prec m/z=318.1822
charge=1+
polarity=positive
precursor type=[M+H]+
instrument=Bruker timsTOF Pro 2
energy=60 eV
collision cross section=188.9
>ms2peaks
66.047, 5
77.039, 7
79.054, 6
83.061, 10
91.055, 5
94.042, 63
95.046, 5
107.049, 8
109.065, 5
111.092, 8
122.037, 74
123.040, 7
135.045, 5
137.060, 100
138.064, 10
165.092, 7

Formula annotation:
C17H23N3O3
SMILES:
CCOc1cc(CNC(=O)c2cc(CC)nn2C)ccc1OC
